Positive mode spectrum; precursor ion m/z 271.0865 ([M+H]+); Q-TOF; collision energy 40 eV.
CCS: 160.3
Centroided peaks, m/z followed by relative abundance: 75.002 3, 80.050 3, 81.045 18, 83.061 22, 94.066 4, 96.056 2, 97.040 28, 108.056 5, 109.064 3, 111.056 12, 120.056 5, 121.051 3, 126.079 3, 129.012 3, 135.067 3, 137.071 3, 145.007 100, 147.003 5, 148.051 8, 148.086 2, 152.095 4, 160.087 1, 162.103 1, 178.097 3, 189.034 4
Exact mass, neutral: 270.0787
The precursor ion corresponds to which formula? C10H15N4O3S+
Key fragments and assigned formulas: 145.007 C4H5N2O2S+; 83.061 C4H7N2+; 81.045 C4H5N2+
Can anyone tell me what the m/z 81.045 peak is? C4H5N2+
Loss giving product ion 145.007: C6H10N2O
Molecular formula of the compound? C10H14N4O3S
Unsaturation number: 6
Functional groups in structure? aniline nitrogen, sulfonamide, pyrazole
Structure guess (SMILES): CC(C)c1cc(NS(=O)(=O)c2cnn(C)c2)no1
